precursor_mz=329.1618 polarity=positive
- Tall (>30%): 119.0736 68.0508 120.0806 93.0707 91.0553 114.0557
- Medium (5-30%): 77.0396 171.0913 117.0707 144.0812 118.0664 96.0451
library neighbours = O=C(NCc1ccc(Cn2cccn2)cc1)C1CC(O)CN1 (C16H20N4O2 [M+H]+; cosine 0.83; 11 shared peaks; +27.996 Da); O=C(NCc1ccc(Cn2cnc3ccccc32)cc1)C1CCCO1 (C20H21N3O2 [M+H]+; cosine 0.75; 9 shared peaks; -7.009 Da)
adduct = [M+H]+
neutral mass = 328.1535
formula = C17H20N4O3
fragments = 120.0806 C8H10N+; 119.0736 C8H9N+; 93.0707 C7H9+; 91.0553 C7H7+; 68.0508 C4H6N+
smiles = O=C(NCc1ccc(Cn2cccn2)cc1)C1CCC(C(=O)O)N1
instrument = Bruker timsTOF Pro 2
collision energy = 60 eV
ccs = 167.9
